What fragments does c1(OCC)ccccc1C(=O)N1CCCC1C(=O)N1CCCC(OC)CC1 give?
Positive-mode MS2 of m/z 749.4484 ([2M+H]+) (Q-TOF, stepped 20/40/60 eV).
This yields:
Peak: 246.112, Intensity: 100 / Peak: 149.061, Intensity: 79 / Peak: 375.228, Intensity: 54 / Peak: 218.119, Intensity: 37 / Peak: 218.138, Intensity: 10 / Peak: 130.125, Intensity: 7 / Peak: 121.065, Intensity: 7
Ion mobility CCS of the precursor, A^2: 275.3
